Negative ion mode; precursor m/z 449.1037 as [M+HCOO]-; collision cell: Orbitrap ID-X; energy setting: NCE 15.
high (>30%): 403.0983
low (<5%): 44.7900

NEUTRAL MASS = 404.1055
CANDIDATE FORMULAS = C20H16N6O2S (-0.1 ppm), C13H23Cl2F5N2O2 (-0.4 ppm), C12H26ClN4O5PS (+1.2 ppm), C15H23ClF2O8 (+1.3 ppm), C13H19ClFN8O2P (+3.4 ppm); 101 CHNOPSFCl formulas within 5 ppm
FORMULA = C20H16N6O2S
SMILES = Nc1c(C(=O)Nc2cccc(NC(=O)c3cccs3)c2)cnn1-c1ccccn1
